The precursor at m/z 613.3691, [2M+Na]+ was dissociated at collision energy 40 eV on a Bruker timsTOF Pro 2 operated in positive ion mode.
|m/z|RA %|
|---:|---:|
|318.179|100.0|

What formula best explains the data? C15H25N3O3.
